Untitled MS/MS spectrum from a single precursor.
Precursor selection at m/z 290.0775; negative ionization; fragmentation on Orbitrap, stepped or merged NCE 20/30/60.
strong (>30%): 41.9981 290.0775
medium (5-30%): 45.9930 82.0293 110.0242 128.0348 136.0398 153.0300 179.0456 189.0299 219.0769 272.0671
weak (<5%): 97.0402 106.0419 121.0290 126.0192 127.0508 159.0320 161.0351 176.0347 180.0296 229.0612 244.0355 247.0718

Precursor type [M-H]-; M(neutral) = 290.0775 + 1.0073 = 291.0848 Da.
The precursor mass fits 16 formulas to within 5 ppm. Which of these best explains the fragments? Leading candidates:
C8H14ClN7O3 +0.4 ppm, 74%
C11H15F2N3O2S -1.8 ppm, 100%
C13H13N3O5 -2.6 ppm, 100%
C12H19FNO2PS -3.6 ppm, 87%
Coverage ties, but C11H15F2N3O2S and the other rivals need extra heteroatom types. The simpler C13H13N3O5 is right (-2.6 ppm; RDBE 9).
Explaining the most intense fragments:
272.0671 C13H10N3O4-, loss of water (H2O)
219.0769 C11H11N2O3-, loss of C2HNO2
189.0299 C9H5N2O3-, loss of C4H7NO2
179.0456 C8H7N2O3-, loss of C5H5NO2
153.0300 C6H5N2O3-, loss of C7H7NO2
136.0398 C7H6NO2-, loss of C6H6N2O3
82.0293 C4H4NO-, loss of C9H8N2O4
45.9930 NO2-, loss of C13H12N2O3
41.9981 CNO-, loss of C12H12N2O4; cyanate
Suggested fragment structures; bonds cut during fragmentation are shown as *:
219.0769 *CCC(*)NC(=O)c1cccc([N+](=O)[O-])c1C
189.0299 *C(*)NC(=O)c1cccc([N+](=O)[O-])c1C
179.0456 *NC(=O)c1cccc([N+](=O)[O-])c1C
153.0300 *C(=O)NC1CCC(=O)NC1=O
The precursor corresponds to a C13H13N3O5 species with structure O=C1CCC(NC(=O)c2cccc([N+](=O)[O-])c2C)C(=O)N1.
Similar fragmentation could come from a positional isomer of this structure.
